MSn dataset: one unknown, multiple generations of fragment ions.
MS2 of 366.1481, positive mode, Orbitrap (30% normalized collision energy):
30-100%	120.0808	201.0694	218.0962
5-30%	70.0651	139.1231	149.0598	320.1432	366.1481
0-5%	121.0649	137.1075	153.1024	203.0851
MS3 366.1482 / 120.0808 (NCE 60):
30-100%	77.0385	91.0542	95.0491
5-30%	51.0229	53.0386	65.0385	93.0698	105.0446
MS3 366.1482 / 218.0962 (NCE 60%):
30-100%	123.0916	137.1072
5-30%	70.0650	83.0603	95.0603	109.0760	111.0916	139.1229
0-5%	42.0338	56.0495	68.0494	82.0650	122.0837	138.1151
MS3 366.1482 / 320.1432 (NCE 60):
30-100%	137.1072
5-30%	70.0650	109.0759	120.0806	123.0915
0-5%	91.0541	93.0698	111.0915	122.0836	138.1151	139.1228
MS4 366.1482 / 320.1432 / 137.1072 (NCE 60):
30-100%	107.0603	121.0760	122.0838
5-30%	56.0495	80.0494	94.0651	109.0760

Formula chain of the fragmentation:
C17H24N3O4S+, minus C9H14N2O4S gives C8H10N+
C17H24N3O4S+, minus CH2O2 gives C16H22N3O2S+, minus C8H9NO2S gives C8H13N2+
Q: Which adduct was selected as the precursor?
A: [M+H]+
Q: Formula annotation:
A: C17H23N3O4S
Q: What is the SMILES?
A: CCc1nn(C)c(CC)c1S(=O)(=O)NC(C(=O)O)c1cccc(C)c1
